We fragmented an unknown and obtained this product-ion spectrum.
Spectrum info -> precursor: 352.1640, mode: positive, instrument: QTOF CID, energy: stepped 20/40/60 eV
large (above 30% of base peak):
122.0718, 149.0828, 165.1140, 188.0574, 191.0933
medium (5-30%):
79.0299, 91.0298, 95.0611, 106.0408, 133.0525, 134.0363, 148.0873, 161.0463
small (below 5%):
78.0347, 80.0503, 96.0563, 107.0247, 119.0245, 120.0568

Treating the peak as [M+H]+ leaves a neutral of 352.1640 - 1.0073 = 351.1567 Da.
Entry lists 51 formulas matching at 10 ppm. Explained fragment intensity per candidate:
C13H18FN9O2 -0.1 ppm, 100%
C14H22N7O2P -1.5 ppm, 100%
C16H17N9O +3.2 ppm, 100%
C20H21N3O3 -4.5 ppm, 100%
C15H21N5O5 +7.0 ppm, 100%
Fragment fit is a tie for C16H17N9O and C20H21N3O3. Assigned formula C16H17N9O (+3.2 ppm, RDBE 13).
Fragments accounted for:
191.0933 C9H11N4O+, loss of C7H7N5
188.0574 C8H6N5O+, loss of C8H12N4
165.1140 C8H13N4+, loss of C8H5N5O
149.0828 C7H9N4+, loss of C9H9N5O
122.0718 C6H8N3+, loss of C10H10N6O
We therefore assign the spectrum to c1(N2CCN(C(=O)Nc3cccnc3-n3cncn3)CC2)ncccn1, a compound of formula C16H17N9O.
